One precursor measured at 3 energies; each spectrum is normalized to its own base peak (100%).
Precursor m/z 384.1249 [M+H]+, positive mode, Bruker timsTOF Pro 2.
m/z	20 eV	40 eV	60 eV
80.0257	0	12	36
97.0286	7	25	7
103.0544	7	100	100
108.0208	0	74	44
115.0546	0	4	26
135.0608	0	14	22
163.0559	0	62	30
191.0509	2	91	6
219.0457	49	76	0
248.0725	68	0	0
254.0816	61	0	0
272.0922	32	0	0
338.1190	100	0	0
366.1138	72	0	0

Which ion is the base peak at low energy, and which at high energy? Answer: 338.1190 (C20H17FNO3+) and 103.0544 (C8H7+), respectively.
What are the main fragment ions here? 366.1138 C21H17FNO4+; 338.1190 C20H17FNO3+; 272.0922 C15H14NO4+; 254.0816 C15H12NO3+; 248.0725 C13H11FNO3+; 219.0457 C12H8FO3+; 191.0509 C11H8FO2+; 163.0559 C10H8FO+. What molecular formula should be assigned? C21H18FNO5. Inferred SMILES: O=C(NCC(C(=O)O)c1ccccc1)c1ccc(COc2ccc(F)cc2)o1.
